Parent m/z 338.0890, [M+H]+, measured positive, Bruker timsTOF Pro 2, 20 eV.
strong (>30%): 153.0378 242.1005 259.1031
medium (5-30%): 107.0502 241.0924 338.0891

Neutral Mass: 337.0806
Formula: C16H19NO3S2
Fragments: 259.1031 C15H17NOS+, 242.1005 C15H16NS+, 153.0378 C8H9OS+
Smiles: c1ccc(N(C)Cc2ccc(S(C)=O)cc2)c(S(C)(=O)=O)c1
